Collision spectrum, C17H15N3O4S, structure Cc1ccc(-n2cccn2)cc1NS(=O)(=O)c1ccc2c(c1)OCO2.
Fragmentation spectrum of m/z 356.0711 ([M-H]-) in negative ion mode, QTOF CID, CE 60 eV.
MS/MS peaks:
strong (>30%): 91.0185 121.0298
medium (5-30%): 92.0260 93.0346 108.0214 145.0772 156.9964 170.0719 172.0879 184.9914
weak (<5%): 65.0026 109.0295 121.0776 194.0598
